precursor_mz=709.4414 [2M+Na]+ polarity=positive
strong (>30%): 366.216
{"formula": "C20H29N3O2", "instrument": "Bruker timsTOF Pro 2", "collision_energy": "stepped 20/40/60 eV", "ccs": "266.7"}
